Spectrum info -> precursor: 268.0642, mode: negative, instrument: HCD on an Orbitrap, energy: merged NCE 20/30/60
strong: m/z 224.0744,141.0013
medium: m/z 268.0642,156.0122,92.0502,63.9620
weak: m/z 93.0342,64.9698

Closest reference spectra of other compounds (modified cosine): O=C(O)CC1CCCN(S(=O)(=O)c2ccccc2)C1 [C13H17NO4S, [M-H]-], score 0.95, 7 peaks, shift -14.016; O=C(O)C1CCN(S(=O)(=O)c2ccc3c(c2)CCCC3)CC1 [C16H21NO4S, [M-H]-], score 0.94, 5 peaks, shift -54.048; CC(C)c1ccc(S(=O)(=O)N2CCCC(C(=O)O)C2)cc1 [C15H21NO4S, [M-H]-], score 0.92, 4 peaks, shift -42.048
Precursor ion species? [M-H]-
What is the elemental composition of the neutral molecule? C12H15NO4S
Main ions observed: 224.0744 C11H14NO2S-; 156.0122 C6H6NO2S-; 141.0013 C6H5O2S-; 92.0502 C6H6N-; 63.9620 O2S-
RDBE: 6
Write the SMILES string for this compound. O=C(O)C1CCCN(S(=O)(=O)c2ccccc2)C1
